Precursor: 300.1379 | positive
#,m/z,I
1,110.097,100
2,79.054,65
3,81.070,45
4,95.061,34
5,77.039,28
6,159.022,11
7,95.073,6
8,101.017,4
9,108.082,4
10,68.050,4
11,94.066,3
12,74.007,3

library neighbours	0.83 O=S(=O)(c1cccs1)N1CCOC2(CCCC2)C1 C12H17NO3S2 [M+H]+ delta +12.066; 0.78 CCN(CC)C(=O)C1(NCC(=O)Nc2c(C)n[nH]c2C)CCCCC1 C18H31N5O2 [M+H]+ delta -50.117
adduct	[M+H]+
candidate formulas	C13H21N3O3S (+0.9 ppm), C8H22ClN7OS (+3.7 ppm), C13H18FN3O4 (+8.3 ppm), C9H23ClN5O2P (+9.5 ppm); 32 CHNOPSFCl formulas within 10 ppm
formula	C13H21N3O3S
groups	sulfonamide, morpholine, imidazole
smiles	Cc1nc(S(=O)(=O)N2CCOC3(CCCC3)C2)cn1C
name	9-[(1,2-dimethyl-1H-imidazol-4-yl)sulfonyl]-6-oxa-9-azaspiro[4.5]decane
instrument	Bruker timsTOF Pro 2
collision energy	60 eV
ccs	171.7
